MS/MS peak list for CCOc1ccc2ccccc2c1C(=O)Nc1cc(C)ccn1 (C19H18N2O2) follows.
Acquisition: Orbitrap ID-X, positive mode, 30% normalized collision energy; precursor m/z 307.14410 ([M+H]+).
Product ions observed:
strong (>30%): 199.07525 [C13H11O2+]
medium (5-30%): 171.04407 [C11H7O2+] 181.06476 [C13H9O+]
weak (<5%): 135.05504 [C7H7N2O+] 307.14371 [C19H19N2O2+]
